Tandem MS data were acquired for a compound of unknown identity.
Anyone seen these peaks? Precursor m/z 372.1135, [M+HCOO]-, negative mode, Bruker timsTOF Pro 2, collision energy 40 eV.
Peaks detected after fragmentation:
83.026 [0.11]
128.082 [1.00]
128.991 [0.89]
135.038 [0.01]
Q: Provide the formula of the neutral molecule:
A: C15H19ClFN3O2
Q: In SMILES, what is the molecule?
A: O=C(NC1CCNC1)NC1CCOC1c1ccc(Cl)c(F)c1
Q: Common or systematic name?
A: 3-[(2RS,3SR)-2-(4-chloro-3-fluorophenyl)oxolan-3-yl]-1-[(3R)-pyrrolidin-3-yl]urea
